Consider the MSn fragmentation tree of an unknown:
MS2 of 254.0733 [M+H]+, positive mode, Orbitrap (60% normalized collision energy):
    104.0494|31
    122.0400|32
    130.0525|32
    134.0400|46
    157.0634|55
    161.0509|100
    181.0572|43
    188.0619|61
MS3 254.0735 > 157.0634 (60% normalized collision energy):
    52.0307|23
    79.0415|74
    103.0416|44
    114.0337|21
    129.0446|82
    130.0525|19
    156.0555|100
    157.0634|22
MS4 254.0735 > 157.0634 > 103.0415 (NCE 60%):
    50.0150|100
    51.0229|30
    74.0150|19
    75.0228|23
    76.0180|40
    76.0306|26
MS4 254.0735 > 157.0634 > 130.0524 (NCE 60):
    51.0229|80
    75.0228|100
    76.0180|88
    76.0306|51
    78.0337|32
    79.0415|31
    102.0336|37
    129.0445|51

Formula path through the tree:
C11H10F2N3O2+ -(C2H3F2O2)-> C9H7N3+ -(C2H2N2)-> C7H5N+
C11H10F2N3O2+ -(C2H3F2O2)-> C9H7N3+ -(CHN)-> C8H6N2+
Formula	C11H9F2N3O2
Smiles	O=C(O)c1cnn2c(C(F)F)cc(C3CC3)nc12
